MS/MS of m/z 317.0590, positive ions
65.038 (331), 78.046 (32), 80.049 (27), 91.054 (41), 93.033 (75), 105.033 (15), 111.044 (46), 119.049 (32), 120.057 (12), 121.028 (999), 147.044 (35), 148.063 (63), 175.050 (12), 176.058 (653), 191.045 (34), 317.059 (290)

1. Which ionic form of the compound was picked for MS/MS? [M+H]+
2. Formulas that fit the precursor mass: C15H12N2O4S (-0.2 ppm), C16H5FN6O (+2.6 ppm), C8H18ClN4O3PS (-2.7 ppm), C12H10F2N2O6 (+3.3 ppm); 40 CHNOPSFCl formulas within 5 ppm
3. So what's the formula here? C15H12N2O4S
4. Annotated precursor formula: C15H13N2O4S+
5. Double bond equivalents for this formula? 11
6. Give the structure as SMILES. O=C1NN=C(CS(=O)(=O)c2ccccc2)Oc2ccccc21
7. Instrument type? Orbitrap ID-X, MSn scans merged into one pseudo-MS2
8. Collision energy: NCE 20/30/40/60 merged
